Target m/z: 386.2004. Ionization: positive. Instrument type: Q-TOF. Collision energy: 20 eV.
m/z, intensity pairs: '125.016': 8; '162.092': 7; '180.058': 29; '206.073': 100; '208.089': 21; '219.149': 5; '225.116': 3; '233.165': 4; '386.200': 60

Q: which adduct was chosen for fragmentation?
[M+H]+
Which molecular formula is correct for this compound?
C22H28ClN3O
Give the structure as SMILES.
Clc1ccc(CN2CCC(NC3CCCOC3c3ccncc3)CC2)cc1
